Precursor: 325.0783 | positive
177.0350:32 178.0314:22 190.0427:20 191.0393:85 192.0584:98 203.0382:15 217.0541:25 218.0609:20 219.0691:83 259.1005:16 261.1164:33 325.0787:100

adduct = [M+H]+
neutral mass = 324.0699
formula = C15H17ClN2O2S
smiles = CC1CN(c2ccnc3ccc(Cl)cc23)CC(C)S1(=O)=O
name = 4-(6-chloroquinolin-4-yl)-2,6-dimethyl-1lambda6-thiomorpholine-1,1-dione
instrument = Bruker timsTOF Pro 2
collision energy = 40 eV
ccs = 171.9
